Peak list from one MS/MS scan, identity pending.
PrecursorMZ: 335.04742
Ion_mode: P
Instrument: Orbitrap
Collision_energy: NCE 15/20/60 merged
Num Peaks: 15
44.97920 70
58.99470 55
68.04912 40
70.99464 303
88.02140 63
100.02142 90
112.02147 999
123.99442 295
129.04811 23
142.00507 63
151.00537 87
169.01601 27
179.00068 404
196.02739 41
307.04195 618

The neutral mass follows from [M+H]+ as 335.04742 - 1.0073 = 334.0401 Da.
Mass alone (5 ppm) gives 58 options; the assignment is C13H11ClN6OS, error -0.6 ppm, RDBE 11.
Proposed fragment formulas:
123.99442 C6H3ClN+, loss of C7H9N5OS
112.02147 C5H6NS+, loss of C8H6ClN5O
100.02142 C4H6NS+, loss of C9H6ClN5O
With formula C13H11ClN6OS, the structure that explains the spectrum is Clc1cc(-n2cnnn2)ccc1C(=O)NCc1cnc(C)s1.
